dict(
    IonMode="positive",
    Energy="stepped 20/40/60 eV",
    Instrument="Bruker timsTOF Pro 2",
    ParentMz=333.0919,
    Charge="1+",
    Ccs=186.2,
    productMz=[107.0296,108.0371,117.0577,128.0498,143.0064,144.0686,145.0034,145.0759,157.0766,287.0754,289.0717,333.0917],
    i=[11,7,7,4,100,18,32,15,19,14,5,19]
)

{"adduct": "[M+H]+", "formula": "C16H14ClFN4O", "smiles": "OCc1cn(-c2ccc(NCc3ccc(F)c(Cl)c3)cc2)nn1", "name": "[1-(4-{[(3-chloro-4-fluorophenyl)methyl]amino}phenyl)-1H-1,2,3-triazol-4-yl]methanol"}
